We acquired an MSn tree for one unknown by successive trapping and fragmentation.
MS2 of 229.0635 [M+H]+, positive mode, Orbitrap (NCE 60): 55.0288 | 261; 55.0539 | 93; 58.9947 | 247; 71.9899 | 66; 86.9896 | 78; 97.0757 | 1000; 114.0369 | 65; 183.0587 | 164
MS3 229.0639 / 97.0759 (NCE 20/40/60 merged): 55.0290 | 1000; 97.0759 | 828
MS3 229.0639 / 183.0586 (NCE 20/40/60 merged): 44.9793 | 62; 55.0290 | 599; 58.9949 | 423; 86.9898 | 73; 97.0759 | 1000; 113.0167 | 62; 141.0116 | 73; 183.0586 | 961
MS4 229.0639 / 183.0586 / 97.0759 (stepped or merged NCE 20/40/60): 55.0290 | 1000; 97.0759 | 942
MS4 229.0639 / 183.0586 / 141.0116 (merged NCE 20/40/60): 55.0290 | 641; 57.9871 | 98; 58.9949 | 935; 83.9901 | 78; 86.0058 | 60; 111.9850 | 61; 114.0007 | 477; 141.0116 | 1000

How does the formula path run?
C9H13N2O3S+, minus C4H4O3S gives C5H9N2+
C9H13N2O3S+, minus CH2O2 gives C8H11N2OS+, minus C3H2OS gives C5H9N2+
C9H13N2O3S+, minus CH2O2 gives C8H11N2OS+, minus C3H6 gives C5H5N2OS+
formula: C9H12N2O3S
smiles: O=C(O)CC1SC(N2CCCC2)=NC1=O
